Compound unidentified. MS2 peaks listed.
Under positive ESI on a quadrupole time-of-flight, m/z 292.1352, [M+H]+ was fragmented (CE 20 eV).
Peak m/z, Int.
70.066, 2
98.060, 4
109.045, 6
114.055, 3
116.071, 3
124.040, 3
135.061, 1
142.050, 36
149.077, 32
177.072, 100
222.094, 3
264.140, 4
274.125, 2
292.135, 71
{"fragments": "177.072 C11H10FO+; 149.077 C10H10F+; 142.050 C6H8NO3+", "diagnostic_ions": "109.045 = fluorobenzyl, 70.066 = pyrrolinium (proline/pyrrolidine immonium)", "formula": "C16H18FNO3", "groups": "carboxylic acid, amide, benzene ring, pyrrolidine, aryl fluoride", "smiles": "O=C(O)C1CCN(C(=O)C2(Cc3ccccc3F)CC2)C1", "name": "1-{1-[(2-fluorophenyl)methyl]cyclopropanecarbonyl}pyrrolidine-3-carboxylic acid"}
